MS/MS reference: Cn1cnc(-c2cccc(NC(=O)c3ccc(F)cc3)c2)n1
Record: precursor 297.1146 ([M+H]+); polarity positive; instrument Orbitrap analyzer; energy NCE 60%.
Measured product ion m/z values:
95.029 2
113.039 23
123.024 100
123.035 30
158.071 3
